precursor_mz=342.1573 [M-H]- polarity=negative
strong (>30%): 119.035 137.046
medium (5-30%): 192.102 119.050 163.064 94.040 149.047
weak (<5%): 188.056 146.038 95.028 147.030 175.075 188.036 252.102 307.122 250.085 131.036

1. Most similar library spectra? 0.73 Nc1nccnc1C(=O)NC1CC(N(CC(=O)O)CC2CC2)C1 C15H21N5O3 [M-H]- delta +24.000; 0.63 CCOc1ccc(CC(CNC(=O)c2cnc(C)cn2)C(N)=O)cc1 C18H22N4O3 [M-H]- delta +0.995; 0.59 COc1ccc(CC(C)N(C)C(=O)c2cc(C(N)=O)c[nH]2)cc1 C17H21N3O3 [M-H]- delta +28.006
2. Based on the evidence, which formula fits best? C17H21N5O3
3. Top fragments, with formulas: 192.102 C11H14NO2-; 137.046 C5H5N4O-; 119.035 C5H3N4-
4. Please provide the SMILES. CCOc1ccc(CC(CNC(=O)c2nccnc2N)C(N)=O)cc1
5. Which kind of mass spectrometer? Bruker timsTOF Pro 2
6. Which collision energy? 40 eV
7. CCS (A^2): 190.3
